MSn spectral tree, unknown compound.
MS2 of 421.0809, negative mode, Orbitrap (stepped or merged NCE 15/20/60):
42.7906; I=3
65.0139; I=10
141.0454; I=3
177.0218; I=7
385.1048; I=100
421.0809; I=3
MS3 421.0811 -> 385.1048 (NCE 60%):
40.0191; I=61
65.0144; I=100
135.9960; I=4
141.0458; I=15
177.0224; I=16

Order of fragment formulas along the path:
C17H18Cl2F3N4O- -(ClH)-> C17H17ClF3N4O-
{"adduct": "[M+Cl]-", "formula": "C17H18ClF3N4O", "smiles": "O=C(NCC1CCN(CC(F)(F)F)C1)c1cc(-c2ccccc2Cl)n[nH]1"}
